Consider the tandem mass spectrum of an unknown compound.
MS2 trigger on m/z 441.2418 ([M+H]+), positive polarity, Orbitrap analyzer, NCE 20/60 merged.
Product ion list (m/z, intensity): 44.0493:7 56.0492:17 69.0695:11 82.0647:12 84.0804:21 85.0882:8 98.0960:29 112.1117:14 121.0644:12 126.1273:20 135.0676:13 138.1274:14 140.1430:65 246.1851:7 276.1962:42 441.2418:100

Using [M+H]+, the arithmetic 441.2418 - 1.0073 gives 440.2345 Da for M.
55 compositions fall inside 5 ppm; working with C22H36N2O5S (+0.1 ppm; RDBE 6).
Formulas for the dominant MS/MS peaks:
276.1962 C17H26NO2+, loss of C5H11NO3S
140.1430 C9H18N+, loss of C13H19NO5S
126.1273 C8H16N+, loss of C14H21NO5S
98.0960 C6H12N+, loss of C16H25NO5S
84.0804 C5H10N+, loss of C17H27NO5S; tetrahydropyridinium (piperidine type)
Candidate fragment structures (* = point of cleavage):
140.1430 *CCCCC1CCNCC1
126.1273 *CCCC1CCNCC1
98.0960 *CC1CCNCC1
84.0804 *C1CCNCC1
Annotated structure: tirofiban (C22H36N2O5S), CCCCS(=O)(=O)NC(Cc1ccc(OCCCCC2CCNCC2)cc1)C(=O)O
Isomers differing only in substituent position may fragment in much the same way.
